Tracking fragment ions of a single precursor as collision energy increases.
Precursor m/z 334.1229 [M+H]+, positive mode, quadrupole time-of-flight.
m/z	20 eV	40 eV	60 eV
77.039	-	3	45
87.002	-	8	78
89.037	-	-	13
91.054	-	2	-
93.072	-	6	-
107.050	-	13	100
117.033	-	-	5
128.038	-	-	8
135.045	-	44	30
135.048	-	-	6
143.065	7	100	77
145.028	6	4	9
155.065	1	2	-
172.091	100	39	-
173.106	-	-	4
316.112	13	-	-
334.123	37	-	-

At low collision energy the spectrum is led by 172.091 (C7H14N3S+); at high energy, 107.050 (C7H7O+) takes over.
FORMULA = C16H19N3O3S
SMILES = n1nc(C(C)(C)C)sc1CNC(=O)Cc1ccc(C(=O)O)cc1
